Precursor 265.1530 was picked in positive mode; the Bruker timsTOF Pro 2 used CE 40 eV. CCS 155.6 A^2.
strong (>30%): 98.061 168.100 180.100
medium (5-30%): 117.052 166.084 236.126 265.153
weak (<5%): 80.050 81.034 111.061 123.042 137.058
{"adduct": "[M+H]+", "neutral_mass": "264.1449", "formula": "C12H19F3N2O", "groups": "lactam, tertiary amine, piperidine, trifluoromethyl", "smiles": "O=C1CC(CN2CCCC(CC(F)(F)F)C2)CN1"}
